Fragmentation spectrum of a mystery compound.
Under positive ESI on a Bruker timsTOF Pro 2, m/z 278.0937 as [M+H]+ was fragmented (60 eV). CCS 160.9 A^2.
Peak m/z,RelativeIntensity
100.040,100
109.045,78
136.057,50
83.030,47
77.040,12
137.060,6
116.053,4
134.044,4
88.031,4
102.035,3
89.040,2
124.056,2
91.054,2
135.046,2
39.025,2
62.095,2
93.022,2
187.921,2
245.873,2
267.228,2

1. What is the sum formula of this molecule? C13H12FN3O3
2. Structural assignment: Cc1ccc(-c2noc(CN3CCOC3=O)n2)cc1F
